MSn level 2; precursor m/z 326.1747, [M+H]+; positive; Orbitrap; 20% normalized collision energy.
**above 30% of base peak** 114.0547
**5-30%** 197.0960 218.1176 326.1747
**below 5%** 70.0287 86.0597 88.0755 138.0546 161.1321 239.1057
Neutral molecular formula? C20H23NO3. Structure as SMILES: Cc1ccc(C(CC(=O)N2CCOCC2)c2ccccc2)c(O)c1.
